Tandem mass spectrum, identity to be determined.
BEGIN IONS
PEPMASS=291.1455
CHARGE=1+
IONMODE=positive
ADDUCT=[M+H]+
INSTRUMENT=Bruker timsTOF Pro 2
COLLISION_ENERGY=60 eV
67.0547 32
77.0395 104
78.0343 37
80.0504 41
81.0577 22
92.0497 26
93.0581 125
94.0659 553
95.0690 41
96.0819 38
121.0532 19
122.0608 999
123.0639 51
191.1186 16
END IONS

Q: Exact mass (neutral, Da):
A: 290.1379
Q: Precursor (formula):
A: C14H19N4O3+
Q: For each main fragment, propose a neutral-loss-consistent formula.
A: 122.0608 C7H8NO+; 96.0819 C6H10N+; 94.0659 C6H8N+; 93.0581 C6H7N+; 80.0504 C5H6N+; 78.0343 C5H4N+; 77.0395 C6H5+
Q: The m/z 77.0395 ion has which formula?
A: C6H5+
Q: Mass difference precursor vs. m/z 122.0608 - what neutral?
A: C7H11N3O2
Q: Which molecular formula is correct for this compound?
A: C14H18N4O3
Q: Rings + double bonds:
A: 8
Q: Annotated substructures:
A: amide, pyrazole
Q: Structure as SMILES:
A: Cc1cc(C)c(C(=O)NC2COCC2Oc2cn[nH]c2)[nH]1
